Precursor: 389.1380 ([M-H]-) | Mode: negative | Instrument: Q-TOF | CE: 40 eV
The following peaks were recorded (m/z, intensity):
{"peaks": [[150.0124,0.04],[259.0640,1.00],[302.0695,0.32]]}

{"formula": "C19H23ClN4O3", "groups": "amide; urea; benzene ring; indole; piperidine; morpholine; aryl chloride", "smiles": "O=C(NC1CCN(C(=O)c2cc3ccc(Cl)cc3[nH]2)CC1)N1CCOCC1"}
